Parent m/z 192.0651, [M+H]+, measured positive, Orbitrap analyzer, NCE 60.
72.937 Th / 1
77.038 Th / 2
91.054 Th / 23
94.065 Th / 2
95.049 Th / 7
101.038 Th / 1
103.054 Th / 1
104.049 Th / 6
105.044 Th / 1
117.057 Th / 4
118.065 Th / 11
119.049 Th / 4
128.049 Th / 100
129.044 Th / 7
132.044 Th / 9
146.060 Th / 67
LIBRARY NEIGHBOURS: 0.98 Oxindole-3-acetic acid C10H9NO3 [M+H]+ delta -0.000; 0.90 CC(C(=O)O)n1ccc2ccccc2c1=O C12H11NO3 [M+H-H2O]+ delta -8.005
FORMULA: C10H9NO3
FRAGMENTS: 146.060 C9H8NO+; 132.044 C8H6NO+; 128.049 C9H6N+; 118.065 C8H8N+; 91.054 C7H7+
GROUPS: carboxylic acid; lactam; benzene ring
SMILES: O=C1CC(C(=O)O)c2ccccc2N1
NAME: 2-oxo-1,2,3,4-tetrahydroquinoline-4-carboxylic acid
